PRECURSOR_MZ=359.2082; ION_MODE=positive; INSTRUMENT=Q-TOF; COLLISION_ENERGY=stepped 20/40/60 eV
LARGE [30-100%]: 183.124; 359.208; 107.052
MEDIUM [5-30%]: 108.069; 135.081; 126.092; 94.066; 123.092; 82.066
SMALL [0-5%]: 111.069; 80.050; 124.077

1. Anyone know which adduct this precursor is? [M+H]+
2. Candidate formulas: C19H26N4O3 (+1.2 ppm), C16H27FN4O4 (-2.0 ppm), C13H28F2N4O5 (-5.2 ppm), C17H23FN8 (-5.7 ppm); 44 CHNOPSFCl formulas within 10 ppm
3. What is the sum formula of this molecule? C19H26N4O3
4. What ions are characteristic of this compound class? 107.052 = hydroxybenzyl
5. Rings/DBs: 9
6. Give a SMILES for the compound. CCOc1ccc(CCC(=O)N2CC(OC)C(c3cn(C)nn3)C2)cc1
